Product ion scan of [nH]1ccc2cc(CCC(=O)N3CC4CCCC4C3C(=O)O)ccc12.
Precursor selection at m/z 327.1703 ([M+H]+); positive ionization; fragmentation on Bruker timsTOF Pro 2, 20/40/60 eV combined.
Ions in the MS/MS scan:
77.039	2.1
103.055	3.6
110.097	64.6
130.066	100.0
144.082	3.1
156.103	59.6
172.077	10.9
281.166	6.5
327.171	24.2
Collision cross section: 178.9
